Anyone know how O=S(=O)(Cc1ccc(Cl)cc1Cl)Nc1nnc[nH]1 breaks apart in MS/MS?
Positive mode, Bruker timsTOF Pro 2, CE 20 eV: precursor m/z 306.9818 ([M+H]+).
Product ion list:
|Mass|Relative intensity|
|-----|-----|
|97.052|0.15|
|131.003|0.19|
|158.977|1.00|
|207.044|0.10|
|243.021|0.50|
Ion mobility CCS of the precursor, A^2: 159.6
